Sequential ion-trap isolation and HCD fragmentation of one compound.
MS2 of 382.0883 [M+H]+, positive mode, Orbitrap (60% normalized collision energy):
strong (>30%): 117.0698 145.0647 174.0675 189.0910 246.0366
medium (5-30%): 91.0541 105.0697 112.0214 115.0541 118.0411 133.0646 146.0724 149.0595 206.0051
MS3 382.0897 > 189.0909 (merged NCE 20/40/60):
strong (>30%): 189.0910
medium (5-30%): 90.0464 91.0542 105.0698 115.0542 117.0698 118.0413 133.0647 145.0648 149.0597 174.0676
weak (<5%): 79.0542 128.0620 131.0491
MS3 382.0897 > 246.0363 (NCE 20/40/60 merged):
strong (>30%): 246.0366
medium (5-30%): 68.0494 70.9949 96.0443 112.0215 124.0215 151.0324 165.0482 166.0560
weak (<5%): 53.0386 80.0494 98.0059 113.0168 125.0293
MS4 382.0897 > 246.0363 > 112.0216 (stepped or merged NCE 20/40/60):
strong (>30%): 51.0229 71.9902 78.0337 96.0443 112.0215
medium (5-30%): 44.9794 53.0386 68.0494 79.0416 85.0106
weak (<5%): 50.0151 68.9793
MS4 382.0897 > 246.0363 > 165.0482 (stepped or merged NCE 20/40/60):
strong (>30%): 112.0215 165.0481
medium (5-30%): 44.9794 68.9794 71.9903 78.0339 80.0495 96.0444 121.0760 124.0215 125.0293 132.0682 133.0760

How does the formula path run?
C16H20N3O4S2+ -(C4H7N3O2S2)-> C12H13O2+
C16H20N3O4S2+ -(C8H8O2)-> C8H12N3O2S2+ -(H3NO2S)-> C8H9N2S+
Question: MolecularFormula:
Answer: C16H19N3O4S2
Question: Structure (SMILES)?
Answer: Cc1nc(N2CCCC2c2ccc3c(c2)OCCO3)sc1S(N)(=O)=O
